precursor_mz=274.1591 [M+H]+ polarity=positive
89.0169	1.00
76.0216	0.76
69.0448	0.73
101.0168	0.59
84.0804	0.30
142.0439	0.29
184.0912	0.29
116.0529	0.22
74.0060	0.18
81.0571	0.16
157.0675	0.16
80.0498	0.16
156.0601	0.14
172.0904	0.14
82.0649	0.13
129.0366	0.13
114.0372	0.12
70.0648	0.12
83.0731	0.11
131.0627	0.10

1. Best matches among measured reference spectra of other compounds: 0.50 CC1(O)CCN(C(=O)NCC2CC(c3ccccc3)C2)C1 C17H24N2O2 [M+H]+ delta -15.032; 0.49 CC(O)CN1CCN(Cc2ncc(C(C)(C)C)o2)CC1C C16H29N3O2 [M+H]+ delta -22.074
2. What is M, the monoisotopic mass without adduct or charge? 273.1511
3. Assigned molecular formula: C12H23N3O2S
4. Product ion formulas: 184.0912 C8H14N3S+, 84.0804 C5H10N+, 81.0571 C5H7N+
5. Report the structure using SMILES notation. CN(CC(C)(CO)CO)c1nc(C(C)(C)C)ns1
6. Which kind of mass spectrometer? Bruker timsTOF Pro 2
7. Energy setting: 60 eV
8. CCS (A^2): 160.8
